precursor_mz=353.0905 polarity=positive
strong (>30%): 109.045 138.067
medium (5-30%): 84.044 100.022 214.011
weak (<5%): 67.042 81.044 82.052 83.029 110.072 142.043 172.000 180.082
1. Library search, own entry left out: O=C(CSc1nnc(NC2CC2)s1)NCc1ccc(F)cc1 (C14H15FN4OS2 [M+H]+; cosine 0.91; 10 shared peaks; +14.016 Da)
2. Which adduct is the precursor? [M+H]+
3. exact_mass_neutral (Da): 352.0828
4. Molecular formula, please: C15H17FN4OS2
5. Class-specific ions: 109.045 = fluorobenzyl
6. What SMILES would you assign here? C=CCNc1nnc(SCC(=O)N(C)Cc2ccc(F)cc2)s1
7. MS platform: Bruker timsTOF Pro 2
8. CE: 40 eV
9. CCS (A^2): 182.8
